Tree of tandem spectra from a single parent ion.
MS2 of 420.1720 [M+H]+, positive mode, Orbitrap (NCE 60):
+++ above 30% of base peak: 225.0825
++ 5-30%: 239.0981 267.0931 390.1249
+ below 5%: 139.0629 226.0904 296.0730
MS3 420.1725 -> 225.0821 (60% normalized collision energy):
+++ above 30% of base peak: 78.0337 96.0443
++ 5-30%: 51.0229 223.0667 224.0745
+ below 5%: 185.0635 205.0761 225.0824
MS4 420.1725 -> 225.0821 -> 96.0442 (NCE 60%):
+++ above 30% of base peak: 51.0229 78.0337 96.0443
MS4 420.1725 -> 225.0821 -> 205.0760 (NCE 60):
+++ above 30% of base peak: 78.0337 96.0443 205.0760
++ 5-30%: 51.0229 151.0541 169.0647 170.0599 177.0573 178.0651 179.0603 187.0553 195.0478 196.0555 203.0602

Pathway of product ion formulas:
C24H23FN3O3+ -(C10H13NO3)-> C14H10FN2+ -(FH)-> C14H9N2+
- Composition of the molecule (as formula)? C24H22FN3O3
- Molecular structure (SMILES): N(C(=O)CCc1c(-c2ccc(F)cc2)nc2ccccn12)c1cc(OC)ccc1OC
